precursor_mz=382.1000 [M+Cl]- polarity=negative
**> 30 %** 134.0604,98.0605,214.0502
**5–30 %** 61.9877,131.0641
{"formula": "C17H21N3O3S", "precursor_ion": "C17H21ClN3O3S-", "smiles": "CCN=C1SC(CC(=O)Nc2ccc(C(C)=O)cc2)C(=O)N1CC", "instrument": "Orbitrap ID-X", "collision_energy": "NCE 60%"}
